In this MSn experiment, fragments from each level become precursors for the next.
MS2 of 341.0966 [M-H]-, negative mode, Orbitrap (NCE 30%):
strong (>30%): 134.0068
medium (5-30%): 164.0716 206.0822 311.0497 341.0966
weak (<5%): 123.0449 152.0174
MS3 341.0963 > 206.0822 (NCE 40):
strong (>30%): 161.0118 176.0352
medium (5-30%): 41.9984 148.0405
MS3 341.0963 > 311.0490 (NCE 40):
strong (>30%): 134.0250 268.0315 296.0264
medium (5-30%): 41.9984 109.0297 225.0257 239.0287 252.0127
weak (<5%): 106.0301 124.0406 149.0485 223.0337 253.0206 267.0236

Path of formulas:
C18H17N2O3S- -(C7H5NS)-> C11H12NO3-
C18H17N2O3S- -(C2H6)-> C16H11N2O3S-
Which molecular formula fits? C18H18N2O3S
Annotated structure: COc1ccc(C(C)NC(=O)c2ccc3ncsc3c2)cc1OC
